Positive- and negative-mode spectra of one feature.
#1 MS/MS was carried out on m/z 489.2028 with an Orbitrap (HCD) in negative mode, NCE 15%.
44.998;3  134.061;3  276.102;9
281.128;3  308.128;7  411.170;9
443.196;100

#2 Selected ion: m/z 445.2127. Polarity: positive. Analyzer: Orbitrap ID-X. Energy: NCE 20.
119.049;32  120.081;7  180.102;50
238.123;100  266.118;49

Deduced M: 444.2046 from 489.2028 as [M+HCOO]-; 444.2054 from 445.2127 as [M+H]+.
1. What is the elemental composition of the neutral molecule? C27H28N2O4
2. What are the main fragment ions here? from the [M+H]+ precursor, 266.118 C17H16NO2+, 238.123 C16H16NO+, 180.102 C10H14NO2+, 120.081 C8H10N+, 119.049 C8H7O+
3. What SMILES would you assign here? COC(=O)C(Cc1ccccc1)NC(=O)C(Cc1ccccc1)NC(=O)c1ccc(C)cc1
